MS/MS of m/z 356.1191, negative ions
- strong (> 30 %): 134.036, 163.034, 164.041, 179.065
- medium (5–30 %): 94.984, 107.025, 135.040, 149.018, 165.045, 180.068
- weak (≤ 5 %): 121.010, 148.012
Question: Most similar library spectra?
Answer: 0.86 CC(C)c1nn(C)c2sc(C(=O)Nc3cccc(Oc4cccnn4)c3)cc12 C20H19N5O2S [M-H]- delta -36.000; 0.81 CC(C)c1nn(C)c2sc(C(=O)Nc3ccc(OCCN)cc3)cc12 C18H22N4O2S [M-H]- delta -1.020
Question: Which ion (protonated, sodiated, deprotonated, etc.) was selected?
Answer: [M-H]-
Question: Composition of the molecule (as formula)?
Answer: C17H19N5O2S
Question: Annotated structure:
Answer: CC(=O)Nc1ncccc1NC(=O)c1cc2c(C(C)C)nn(C)c2s1
Question: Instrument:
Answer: Bruker timsTOF Pro 2
Question: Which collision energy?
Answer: 60 eV
Question: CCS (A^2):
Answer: 192.6
